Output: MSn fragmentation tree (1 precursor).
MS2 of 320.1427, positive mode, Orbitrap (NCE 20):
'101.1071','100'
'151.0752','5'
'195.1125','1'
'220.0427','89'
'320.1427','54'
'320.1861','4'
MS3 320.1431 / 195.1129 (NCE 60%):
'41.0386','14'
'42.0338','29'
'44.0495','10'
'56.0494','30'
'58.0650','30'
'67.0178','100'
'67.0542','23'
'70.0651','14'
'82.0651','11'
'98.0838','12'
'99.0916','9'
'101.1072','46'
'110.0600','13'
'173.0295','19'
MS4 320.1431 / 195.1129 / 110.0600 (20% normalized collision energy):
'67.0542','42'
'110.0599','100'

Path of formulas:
C16H22N3O2S+, minus C6H7NS gives C10H15N2O2+, minus C4H7NO gives C6H8NO+
ADDUCT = [M+H]+
FORMULA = C16H21N3O2S
SMILES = c1cccc2c1SCC(CC(=O)N1CCN(C)CC1)C(=O)N2
